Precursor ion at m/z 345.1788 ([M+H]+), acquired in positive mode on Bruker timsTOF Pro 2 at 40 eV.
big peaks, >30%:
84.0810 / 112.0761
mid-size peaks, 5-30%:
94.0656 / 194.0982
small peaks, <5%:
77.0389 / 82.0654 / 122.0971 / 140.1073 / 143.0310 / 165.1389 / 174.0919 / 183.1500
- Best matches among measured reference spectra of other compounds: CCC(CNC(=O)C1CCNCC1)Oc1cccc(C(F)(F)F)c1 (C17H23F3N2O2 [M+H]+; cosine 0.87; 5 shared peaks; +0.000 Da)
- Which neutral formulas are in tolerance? C17H23F3N2O2 (+1.0 ppm), C22H26ClF (+2.4 ppm), C13H25N6O3P (-3.1 ppm), C12H24N8O2S (-8.0 ppm), C13H30Cl2N4O2 (-8.9 ppm); 50 CHNOPSFCl formulas within 10 ppm
- Molecular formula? C17H23F3N2O2
- Main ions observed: 165.1389 C10H17N2+, 112.0761 C6H10NO+, 94.0656 C6H8N+, 84.0810 C5H10N+
- Functional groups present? amide, secondary amine, benzene ring, piperidine, trifluoromethyl
- SMILES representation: C1CC(C(=O)NCC(CC)Oc2ccccc2C(F)(F)F)CCN1
